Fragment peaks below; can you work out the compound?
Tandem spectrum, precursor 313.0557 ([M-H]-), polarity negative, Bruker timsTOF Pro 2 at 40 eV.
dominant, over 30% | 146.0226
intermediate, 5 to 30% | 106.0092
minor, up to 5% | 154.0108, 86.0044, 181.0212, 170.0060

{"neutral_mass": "314.0627", "precursor_ion": "C12H8F3N4O3-", "formula": "C12H9F3N4O3", "rdbe": "9", "groups": "amide, benzene ring, aryl fluoride", "smiles": "Cc1noc(CNC(=O)C(=O)Nc2cc(F)c(F)cc2F)n1", "name": "N-[(3-methyl-1,2,4-oxadiazol-5-yl)methyl]-N'-(2,4,5-trifluorophenyl)ethanediamide"}
